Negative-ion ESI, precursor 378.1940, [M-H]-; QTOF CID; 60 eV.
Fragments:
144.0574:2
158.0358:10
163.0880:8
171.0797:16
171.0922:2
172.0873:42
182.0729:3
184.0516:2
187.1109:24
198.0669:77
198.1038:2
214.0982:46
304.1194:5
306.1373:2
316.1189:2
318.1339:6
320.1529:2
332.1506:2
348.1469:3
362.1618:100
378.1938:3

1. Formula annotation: C21H25N5O2
2. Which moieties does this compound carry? amide; aniline nitrogen; benzene ring; pyridine; morpholine; imidazole
3. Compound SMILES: CC(C)(C)c1nc2cc(NC(=O)c3cncc(N4CCOCC4)c3)ccc2[nH]1
